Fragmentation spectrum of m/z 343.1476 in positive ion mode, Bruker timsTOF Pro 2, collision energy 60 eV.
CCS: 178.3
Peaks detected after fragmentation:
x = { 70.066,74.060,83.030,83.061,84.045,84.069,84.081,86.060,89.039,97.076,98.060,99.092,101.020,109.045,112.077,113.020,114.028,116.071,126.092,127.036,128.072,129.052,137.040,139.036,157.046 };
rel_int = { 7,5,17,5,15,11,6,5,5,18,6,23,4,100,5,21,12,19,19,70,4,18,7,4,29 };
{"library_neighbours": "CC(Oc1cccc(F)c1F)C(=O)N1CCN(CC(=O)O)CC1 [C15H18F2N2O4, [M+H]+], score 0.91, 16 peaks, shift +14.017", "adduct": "[M+H]+", "formula": "C16H20F2N2O4", "fragments": "157.046 C8H7F2O+; 127.036 C7H5F2+; 113.020 C6H3F2+; 109.045 C7H6F+; 99.092 C5H11N2+", "smiles": "CC(Oc1cccc(F)c1F)C(=O)N1CCN(CCC(=O)O)CC1", "name": "3-{4-[2-(2,3-difluorophenoxy)propanoyl]piperazin-1-yl}propanoic acid"}
